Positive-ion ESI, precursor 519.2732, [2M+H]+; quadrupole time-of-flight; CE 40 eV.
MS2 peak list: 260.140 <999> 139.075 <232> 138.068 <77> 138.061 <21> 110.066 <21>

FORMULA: C14H17N3O2
FRAGMENTS: 260.140 C14H18N3O2+; 138.068 C6H8N3O+
RDBE: 8
SMILES: O(Cc1nnc2n1CCOC2)c1ccccc1CC
